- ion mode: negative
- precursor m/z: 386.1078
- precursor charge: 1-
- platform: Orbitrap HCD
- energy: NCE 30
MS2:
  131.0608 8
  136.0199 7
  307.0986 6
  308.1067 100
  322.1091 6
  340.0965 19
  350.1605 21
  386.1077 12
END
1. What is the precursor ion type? [M-H]-
2. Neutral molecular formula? C18H18FN5O2S
3. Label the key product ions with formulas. 308.1067 C17H13FN4O-, 307.0986 C17H12FN4O-
4. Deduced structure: COc1cc(F)ccc1-c1ncnc(Nc2cccc(CS(C)(=N)=O)c2)n1
5. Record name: Atuveciclib
